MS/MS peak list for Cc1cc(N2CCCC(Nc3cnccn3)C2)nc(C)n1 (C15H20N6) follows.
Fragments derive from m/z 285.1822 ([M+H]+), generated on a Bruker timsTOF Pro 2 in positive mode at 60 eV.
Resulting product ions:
79.0298 | 57 [C4H3N2+]; 80.0502 | 29 [C5H6N+]; 82.0659 | 16 [C5H8N+]; 107.0608 | 100 [C6H7N2+]; 108.0560 | 38 [C5H6N3+]; 108.0686 | 94 [C6H8N2+]; 120.0560 | 64 [C6H6N3+]; 134.0719 | 50 [C7H8N3+]; 136.0873 | 73 [C7H10N3+]; 148.0873 | 49 [C8H10N3+]; 162.1030 | 91 [C9H12N3+]; 190.1344 | 27 [C11H16N3+]
CCS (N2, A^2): 166.7
